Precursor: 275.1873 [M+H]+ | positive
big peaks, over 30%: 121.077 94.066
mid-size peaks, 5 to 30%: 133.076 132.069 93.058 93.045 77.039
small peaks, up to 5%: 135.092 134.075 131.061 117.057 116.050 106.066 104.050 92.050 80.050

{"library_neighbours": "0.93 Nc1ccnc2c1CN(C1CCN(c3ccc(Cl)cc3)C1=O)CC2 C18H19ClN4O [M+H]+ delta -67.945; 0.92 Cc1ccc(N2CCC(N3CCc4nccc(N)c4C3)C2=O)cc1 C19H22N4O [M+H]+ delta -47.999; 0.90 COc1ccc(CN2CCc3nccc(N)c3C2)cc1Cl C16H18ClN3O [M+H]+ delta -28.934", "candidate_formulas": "C15H22N4O (+2.4 ppm), C14H26O5 (+7.3 ppm), C8H19FN10 (+8.0 ppm); 9 CHNOPSFCl formulas within 10 ppm", "formula": "C15H22N4O", "fragments": "133.076 C8H9N2+; 132.069 C8H8N2+; 121.077 C7H9N2+; 94.066 C6H8N+; 93.058 C6H7N+", "groups": "amide, tertiary amine, pyridine", "smiles": "Nc1ccnc2c1CN(CC(=O)NCC1CCC1)CC2", "instrument": "Bruker timsTOF Pro 2", "collision_energy": "60 eV", "ccs": "172.8"}
